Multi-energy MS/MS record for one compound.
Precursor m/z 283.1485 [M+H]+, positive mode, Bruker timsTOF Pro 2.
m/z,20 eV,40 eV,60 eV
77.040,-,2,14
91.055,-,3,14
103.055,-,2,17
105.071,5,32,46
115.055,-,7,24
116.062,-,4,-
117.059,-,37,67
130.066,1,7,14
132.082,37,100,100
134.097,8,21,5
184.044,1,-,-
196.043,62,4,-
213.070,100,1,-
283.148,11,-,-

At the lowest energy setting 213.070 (C9H13N2O2S+) is the base peak; at the highest, 132.082 (C9H10N+) is.
Interpreted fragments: 213.070 C9H13N2O2S+; 196.043 C9H10NO2S+; 134.097 C9H12N+; 132.082 C9H10N+; 130.066 C9H8N+; 115.055 C9H7+; 105.071 C8H9+; 103.055 C8H7+
From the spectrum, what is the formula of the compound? C14H22N2O2S
2D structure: CC(C)C(C)NS(=O)(=O)N1CCc2ccccc2C1
